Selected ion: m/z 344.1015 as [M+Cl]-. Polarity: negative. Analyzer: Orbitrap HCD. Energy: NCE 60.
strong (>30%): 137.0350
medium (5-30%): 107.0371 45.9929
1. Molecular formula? C14H19N3O5
2. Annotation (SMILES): O=C(CCN1CC(O)CC1CO)Nc1ccccc1[N+](=O)[O-]
